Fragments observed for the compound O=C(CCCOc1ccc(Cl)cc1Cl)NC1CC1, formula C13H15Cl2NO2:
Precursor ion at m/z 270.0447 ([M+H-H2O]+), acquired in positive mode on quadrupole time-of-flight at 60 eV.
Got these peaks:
(144.9612, 1.00)
(108.9844, 0.52)
(158.9767, 0.15)
Collision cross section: 158.3
